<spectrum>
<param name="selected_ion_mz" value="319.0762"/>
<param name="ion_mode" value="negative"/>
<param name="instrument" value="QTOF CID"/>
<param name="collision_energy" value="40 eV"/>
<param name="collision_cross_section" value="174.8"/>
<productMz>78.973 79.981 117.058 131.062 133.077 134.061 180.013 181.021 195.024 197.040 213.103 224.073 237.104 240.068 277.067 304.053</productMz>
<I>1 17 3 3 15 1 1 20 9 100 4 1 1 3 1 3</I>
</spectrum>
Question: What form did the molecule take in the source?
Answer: [M-H]-
Question: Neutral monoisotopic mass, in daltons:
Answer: 320.0831
Question: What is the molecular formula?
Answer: C15H16N2O4S
Question: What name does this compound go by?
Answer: 1-(2,5-dimethylfuran-3-carbonyl)-2,3-dihydro-1H-indole-6-sulfonamide
Question: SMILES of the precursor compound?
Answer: Cc1cc(C(=O)N2CCc3ccc(S(N)(=O)=O)cc32)c(C)o1
